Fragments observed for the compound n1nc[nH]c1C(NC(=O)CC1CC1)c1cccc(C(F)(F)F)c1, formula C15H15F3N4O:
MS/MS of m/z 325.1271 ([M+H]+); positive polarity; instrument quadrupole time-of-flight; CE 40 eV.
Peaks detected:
Short (0-5%): 151.0361 157.0644
Medium (5-30%): 174.0539 [C8H7F3N+] 199.0485
Tall (30-100%): 206.0532 226.0594 [C10H7F3N3+]
Ion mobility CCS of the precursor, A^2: 174.2
